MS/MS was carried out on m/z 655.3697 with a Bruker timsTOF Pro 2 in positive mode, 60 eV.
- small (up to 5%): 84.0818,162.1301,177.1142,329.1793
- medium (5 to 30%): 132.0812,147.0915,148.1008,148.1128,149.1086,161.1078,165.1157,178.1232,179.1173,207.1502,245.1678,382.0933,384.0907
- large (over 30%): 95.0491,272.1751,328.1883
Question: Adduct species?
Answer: [2M+H]+
Question: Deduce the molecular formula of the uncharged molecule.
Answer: C16H21N7O
Question: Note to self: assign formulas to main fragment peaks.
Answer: 328.1883 C16H22N7O+; 161.1078 C10H13N2+; 148.1008 C9H12N2+; 147.0915 C9H11N2+; 95.0491 C6H7O+
Question: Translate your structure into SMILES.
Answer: CC1(CNC(=O)C2=CCCC2)CCN(c2ccc3nnnn3n2)C1
